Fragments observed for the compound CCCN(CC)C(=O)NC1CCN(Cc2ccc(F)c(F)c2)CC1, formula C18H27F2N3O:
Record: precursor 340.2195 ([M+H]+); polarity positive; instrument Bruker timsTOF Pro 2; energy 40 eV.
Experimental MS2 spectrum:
253.1154 (0.205)
210.1099 (0.114)
127.0361 (1.000)
125.0717 (0.022)
114.0921 (0.068)
72.0452 (0.026)
CCS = 179.7
